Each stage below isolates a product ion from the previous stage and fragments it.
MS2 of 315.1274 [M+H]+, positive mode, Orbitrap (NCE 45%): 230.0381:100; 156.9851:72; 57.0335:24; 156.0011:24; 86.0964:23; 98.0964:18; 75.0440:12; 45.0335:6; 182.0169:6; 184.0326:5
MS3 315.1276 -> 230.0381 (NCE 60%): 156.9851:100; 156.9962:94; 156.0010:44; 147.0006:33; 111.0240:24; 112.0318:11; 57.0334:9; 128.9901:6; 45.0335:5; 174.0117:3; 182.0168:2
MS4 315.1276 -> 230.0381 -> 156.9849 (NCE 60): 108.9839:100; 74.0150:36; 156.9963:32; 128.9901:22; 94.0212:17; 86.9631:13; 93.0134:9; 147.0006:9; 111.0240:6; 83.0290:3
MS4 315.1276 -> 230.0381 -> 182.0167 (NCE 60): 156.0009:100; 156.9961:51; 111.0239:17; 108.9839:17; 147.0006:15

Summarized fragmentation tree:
C15H21ClFN2O2+ -(C5H11N)-> C10H10ClFNO2+ -(C3H7NO)-> C7H3ClFO+
C15H21ClFN2O2+ -(C5H11N)-> C10H10ClFNO2+ -(CH4O2)-> C9H6ClFN+
1. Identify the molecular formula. C15H20ClFN2O2
2. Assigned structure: O=C(NC(CO)CN1CCCCC1)c1cc(F)cc(Cl)c1
